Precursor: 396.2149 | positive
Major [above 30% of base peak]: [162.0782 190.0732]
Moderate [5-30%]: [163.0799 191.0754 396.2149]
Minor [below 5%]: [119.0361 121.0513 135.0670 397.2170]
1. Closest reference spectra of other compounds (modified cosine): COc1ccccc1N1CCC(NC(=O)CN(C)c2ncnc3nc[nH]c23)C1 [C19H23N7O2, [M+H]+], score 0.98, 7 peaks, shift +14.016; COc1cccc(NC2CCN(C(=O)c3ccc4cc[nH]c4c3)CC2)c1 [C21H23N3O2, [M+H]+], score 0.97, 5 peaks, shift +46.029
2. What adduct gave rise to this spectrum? [M+H]+
3. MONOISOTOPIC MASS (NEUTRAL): 395.2070
4. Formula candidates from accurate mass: C20H25N7O2 (+1.6 ppm), C12H26F5N7O2 (+2.0 ppm), C25H27F2NO (+3.9 ppm), C22H34ClNOS (+6.7 ppm); 59 CHNOPSFCl formulas within 10 ppm
5. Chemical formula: C20H25N7O2
6. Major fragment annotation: 190.0732 C8H8N5O+; 162.0782 C7H8N5+; 121.0513 C5H5N4+
7. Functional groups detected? amide; methoxy; aniline nitrogen; benzene ring; pyrrolidine; imidazole; pyrimidine
8. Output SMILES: COc1cccc(N2CCC(CNC(=O)CN(C)c3ncnc4nc[nH]c34)C2)c1
9. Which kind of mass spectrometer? Bruker timsTOF Pro 2
10. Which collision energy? 20/40/60 eV combined
11. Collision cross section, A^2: 191.2
